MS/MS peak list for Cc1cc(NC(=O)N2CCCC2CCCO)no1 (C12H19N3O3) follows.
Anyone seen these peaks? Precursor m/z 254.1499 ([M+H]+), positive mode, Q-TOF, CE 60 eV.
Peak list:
95.0869 : 1.00 C7H11+,
125.0359 : 0.96 C5H5N2O2+,
77.0392 : 0.91 C6H5+,
70.0657 : 0.70 C4H8N+,
69.9930 : 0.63,
99.0566 : 0.62 C4H7N2O+,
93.0704 : 0.61 C7H9+,
91.0552 : 0.59 C7H7+,
112.1136 : 0.49 C7H14N+,
110.0966 : 0.44 C7H12N+,
82.0659 : 0.42 C5H8N+,
83.0247 : 0.40 C3H3N2O+
